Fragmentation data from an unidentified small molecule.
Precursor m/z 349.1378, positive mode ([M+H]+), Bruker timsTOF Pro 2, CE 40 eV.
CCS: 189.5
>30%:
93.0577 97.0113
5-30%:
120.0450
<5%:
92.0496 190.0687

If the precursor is [M+H]+, then M = 349.1378 - 1.0073 = 348.1305 Da.
Accurate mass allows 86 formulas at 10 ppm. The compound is C21H20N2OS (+2.6 ppm, 13 rings plus double bonds).
Can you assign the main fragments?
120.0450 C7H6NO+, loss of C14H15NS
97.0113 C5H5S+, loss of C16H16N2O
93.0577 C6H7N+, loss of C15H14NOS
Result: N-(2,3-dihydro-1H-inden-2-yl)-2-(pyridin-4-yl)-N-[(thiophen-2-yl)methyl]acetamide | C21H20N2OS | c1cccc2c1CC(N(Cc1cccs1)C(=O)Cc1ccncc1)C2
